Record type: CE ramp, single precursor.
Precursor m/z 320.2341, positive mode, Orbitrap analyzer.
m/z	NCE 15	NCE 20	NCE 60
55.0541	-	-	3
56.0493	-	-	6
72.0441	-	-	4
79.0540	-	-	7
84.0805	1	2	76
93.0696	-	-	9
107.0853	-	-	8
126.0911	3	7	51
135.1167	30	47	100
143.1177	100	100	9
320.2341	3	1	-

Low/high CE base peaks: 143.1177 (C7H15N2O+) / 135.1167 (C10H15+).
Adduct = [M+H]+
Formula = C18H29N3O2
Smiles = CC(=O)N1CCC(NC(=O)NC23CC4CC(CC(C4)C2)C3)CC1
